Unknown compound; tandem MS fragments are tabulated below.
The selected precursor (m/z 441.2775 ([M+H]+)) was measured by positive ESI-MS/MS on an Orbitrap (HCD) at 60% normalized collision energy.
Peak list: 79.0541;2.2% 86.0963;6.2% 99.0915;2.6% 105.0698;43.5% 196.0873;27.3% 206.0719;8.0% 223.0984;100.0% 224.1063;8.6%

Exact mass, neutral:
440.2688
PRECURSOR_FORMULA:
C27H33N6+
MS2 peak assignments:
223.0984 C13H11N4+, 196.0873 C12H10N3+, 105.0698 C8H9+
Give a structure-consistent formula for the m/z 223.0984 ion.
C13H11N4+
The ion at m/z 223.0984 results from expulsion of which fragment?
C14H22N2
Determine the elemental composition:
C27H32N6
Number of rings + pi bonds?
15
Identify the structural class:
Organoheterocyclic compounds > Pyrroles > Substituted pyrroles
Which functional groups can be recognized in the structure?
tertiary amine, aniline nitrogen, benzene ring, piperazine, pyrimidine
2D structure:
CCN1CCN(Cc2ccc(-c3cc4c(NC(C)c5ccccc5)ncnc4[nH]3)cc2)CC1
Record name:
6-[4-[(4-ethylpiperazin-1-yl)methyl]phenyl]-N-[(1R)-1-phenylethyl]-1,7-dihydropyrrolo[2,3-d]pyrimidin-4-imine
